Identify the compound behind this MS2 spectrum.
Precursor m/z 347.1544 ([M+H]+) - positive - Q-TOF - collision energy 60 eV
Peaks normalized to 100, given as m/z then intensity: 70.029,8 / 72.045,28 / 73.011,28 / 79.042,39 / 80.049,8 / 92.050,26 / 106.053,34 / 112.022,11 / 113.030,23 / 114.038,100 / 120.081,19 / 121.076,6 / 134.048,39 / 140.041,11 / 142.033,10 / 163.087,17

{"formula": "C17H22N4O2S", "smiles": "C(=O)(NC(CC)c1ccncc1)N1CCOC(c2nc(C)cs2)C1"}
